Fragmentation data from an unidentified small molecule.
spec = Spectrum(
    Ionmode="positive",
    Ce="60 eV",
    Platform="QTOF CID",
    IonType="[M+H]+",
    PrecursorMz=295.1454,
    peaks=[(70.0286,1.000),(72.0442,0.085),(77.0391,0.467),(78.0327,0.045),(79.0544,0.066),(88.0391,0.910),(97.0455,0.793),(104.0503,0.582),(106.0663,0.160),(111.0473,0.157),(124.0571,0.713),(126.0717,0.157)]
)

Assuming [M+H]+, subtracting the adduct gives 295.1454 - 1.0073 = 294.1381 Da for the neutral.
Accurate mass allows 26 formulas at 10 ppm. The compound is C15H19FN2O3 (+0.5 ppm, 7 rings plus double bonds).
Fragment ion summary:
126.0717 C7H9FN+, loss of C8H11NO3
124.0571 C7H7FN+, loss of C8H13NO3
97.0455 C6H6F+, loss of C9H14N2O3
88.0391 C3H6NO2+, loss of C12H14FNO
79.0544 C6H7+, loss of C9H13FN2O3
78.0327 C5H4N+, loss of C10H16FNO3
77.0391 C6H5+, loss of C9H15FN2O3; phenyl
72.0442 C3H6NO+, loss of C12H14FNO2
70.0286 C3H4NO+, loss of C12H16FNO2
Fragment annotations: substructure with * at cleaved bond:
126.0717 *Nc1cccc(C)c1F
124.0571 *Nc1cccc(C)c1F
97.0455 *c1cccc(*)c1F
The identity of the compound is Cc1cccc(NC(=O)C(=O)N2CCOCCC2C)c1F, formula C15H19FN2O3.
